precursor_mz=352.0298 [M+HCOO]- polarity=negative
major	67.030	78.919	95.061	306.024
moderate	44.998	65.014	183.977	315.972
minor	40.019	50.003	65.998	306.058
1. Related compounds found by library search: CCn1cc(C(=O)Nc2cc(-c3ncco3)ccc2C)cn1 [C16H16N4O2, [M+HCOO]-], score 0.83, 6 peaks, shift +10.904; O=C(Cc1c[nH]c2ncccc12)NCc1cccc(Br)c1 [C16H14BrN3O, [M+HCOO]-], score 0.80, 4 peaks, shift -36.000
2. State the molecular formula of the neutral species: C13H14BrN3O
3. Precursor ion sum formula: C14H15BrN3O3-
4. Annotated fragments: 306.024 C13H13BrN3O-; 95.061 C5H7N2-; 78.919 Br-
5. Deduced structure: CCn1cc(C(=O)Nc2ccc(Br)c(C)c2)cn1
6. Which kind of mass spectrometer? Orbitrap ID-X, MSn scans merged into one pseudo-MS2
7. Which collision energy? NCE 15/20/40/60 merged
